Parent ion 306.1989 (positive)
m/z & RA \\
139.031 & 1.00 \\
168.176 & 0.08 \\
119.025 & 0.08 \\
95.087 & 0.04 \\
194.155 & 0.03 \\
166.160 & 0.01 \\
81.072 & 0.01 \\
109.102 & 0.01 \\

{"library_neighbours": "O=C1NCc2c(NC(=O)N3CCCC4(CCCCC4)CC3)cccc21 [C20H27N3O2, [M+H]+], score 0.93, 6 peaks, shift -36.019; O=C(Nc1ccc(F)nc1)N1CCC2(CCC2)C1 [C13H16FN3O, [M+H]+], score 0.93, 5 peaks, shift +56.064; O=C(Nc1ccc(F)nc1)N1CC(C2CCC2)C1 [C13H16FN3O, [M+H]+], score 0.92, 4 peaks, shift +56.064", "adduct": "[M+H]+", "formula": "C17H24FN3O", "groups": "urea, pyridine, piperidine, aryl fluoride", "smiles": "CC1CCN(C(=O)Nc2ccc(F)nc2)CC12CCCCC2", "name": "N-(6-fluoropyridin-3-yl)-5-methyl-2-azaspiro[5.5]undecane-2-carboxamide", "instrument": "Bruker timsTOF Pro 2", "collision_energy": "40 eV"}
